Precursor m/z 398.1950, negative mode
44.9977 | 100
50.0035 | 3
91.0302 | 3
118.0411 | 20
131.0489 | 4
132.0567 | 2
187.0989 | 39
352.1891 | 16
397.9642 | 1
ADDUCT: [M+HCOO]-
CANDIDATE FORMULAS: C16H32ClNO5 (-0.3 ppm), C15H32FN3OS2 (-0.8 ppm), C18H23N7O (+1.1 ppm), C23H25F2N (+3.7 ppm), C17H28ClN5O (-4.1 ppm); 20 CHNOPSFCl formulas within 5 ppm
FORMULA: C18H23N7O
FRAGMENTS: 352.1891 C18H22N7O-, 187.0989 C10H11N4-, 131.0489 C7H5N3-, 118.0411 C6H4N3-, 91.0302 C5H3N2-
NEUTRAL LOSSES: CH2O2 (formic acid from the adduct) to 352.1891
GROUPS: nitrile; urea; pyridine; piperazine; pyrazole
SMILES: Cc1c(C(C)NC(=O)N2CCN(c3ccc(C#N)cn3)CC2)cnn1C
NAME: 4-(5-cyanopyridin-2-yl)-N-[1-(1,5-dimethyl-1H-pyrazol-4-yl)ethyl]piperazine-1-carboxamide
INSTRUMENT: Orbitrap ID-X, MSn scans merged into one pseudo-MS2
COLLISION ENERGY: merged NCE 15/20/40/60
